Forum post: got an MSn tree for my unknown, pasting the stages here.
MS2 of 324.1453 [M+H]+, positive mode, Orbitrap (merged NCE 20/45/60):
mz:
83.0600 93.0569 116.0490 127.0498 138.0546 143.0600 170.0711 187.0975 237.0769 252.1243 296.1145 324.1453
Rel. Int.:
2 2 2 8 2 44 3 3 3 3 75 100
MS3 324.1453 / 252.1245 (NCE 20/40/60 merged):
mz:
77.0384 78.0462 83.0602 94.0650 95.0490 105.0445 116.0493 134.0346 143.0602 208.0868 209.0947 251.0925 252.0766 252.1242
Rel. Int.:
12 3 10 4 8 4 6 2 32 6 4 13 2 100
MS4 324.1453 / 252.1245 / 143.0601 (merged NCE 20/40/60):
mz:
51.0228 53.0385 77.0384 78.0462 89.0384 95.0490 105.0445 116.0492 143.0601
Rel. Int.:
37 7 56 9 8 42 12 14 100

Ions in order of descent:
C17H18N5O2+, minus C3H4O2 gives C14H14N5+
{"formula": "C17H17N5O2", "smiles": "CCOC(=O)c1cnn(-c2cc(Nc3ccccc3)ncn2)c1C"}
